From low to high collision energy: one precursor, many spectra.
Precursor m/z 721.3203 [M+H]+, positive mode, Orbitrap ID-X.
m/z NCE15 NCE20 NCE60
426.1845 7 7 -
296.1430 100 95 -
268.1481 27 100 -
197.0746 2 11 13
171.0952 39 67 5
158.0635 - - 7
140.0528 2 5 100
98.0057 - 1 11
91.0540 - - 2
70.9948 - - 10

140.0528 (C7H10NS+) becomes the base peak at high energy, while 296.1430 (C14H22N3O2S+) holds that role at low energy.
Question: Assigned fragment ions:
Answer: 296.1430 C14H22N3O2S+; 268.1481 C13H22N3OS+; 197.0746 C9H13N2OS+; 171.0952 C8H15N2S+; 140.0528 C7H10NS+; 98.0057 C4H4NS+
Question: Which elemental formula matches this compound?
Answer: C37H48N6O5S2
Question: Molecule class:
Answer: Organic acids and derivatives > Carboxylic acids and derivatives > Amino acids, peptides, and analogues
Question: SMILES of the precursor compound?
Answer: CC(C)c1nc(CN(C)C(=O)NC(C(=O)NC(Cc2ccccc2)CC(O)C(Cc2ccccc2)NC(=O)OCc2cncs2)C(C)C)cs1
Question: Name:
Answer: ritonavir
